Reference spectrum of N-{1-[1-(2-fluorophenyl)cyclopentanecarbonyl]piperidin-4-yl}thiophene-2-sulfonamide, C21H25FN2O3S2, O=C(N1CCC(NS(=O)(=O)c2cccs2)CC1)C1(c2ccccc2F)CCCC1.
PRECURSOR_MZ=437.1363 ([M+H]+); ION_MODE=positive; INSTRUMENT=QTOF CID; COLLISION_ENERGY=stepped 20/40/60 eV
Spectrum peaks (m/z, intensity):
MAJOR, over 30%	109.045 163.092
MODERATE, 5 to 30%	247.058 437.138
MINOR, up to 5%	84.081
Collision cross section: 198.2
